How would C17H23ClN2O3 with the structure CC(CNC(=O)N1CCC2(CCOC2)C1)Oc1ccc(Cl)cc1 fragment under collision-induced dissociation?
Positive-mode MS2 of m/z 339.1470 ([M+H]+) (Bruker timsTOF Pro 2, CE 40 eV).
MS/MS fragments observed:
ProductMz: 77.040,81.071,83.087,91.055,93.071,111.082,124.077,126.056,126.092,128.108,154.087,211.145
Rel. Int.: 229,489,263,297,707,973,391,787,334,229,1000,771
CCS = 186.6
